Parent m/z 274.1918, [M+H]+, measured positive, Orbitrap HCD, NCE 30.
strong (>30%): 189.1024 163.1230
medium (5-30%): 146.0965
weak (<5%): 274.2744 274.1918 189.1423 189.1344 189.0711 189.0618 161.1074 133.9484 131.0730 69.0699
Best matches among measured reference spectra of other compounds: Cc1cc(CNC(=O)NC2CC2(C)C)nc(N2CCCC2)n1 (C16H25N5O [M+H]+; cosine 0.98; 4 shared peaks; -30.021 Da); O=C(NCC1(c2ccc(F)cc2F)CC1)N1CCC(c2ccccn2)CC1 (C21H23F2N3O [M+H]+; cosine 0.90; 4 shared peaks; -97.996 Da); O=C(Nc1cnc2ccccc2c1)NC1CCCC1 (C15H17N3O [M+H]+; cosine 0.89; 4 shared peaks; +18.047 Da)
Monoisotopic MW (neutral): 273.1841
Formula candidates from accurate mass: C16H23N3O (+1.5 ppm), C13H24FN3O2 (-2.7 ppm), C14H28NO2P (-4.5 ppm)
Neutral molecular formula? C16H23N3O
Which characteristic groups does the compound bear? urea, pyridine, piperidine
Deduced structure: c1ccc(C2CCN(C(=O)NC3CCCC3)CC2)nc1
State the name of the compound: N-cyclopentyl-4-(pyridin-2-yl)piperidine-1-carboxamide
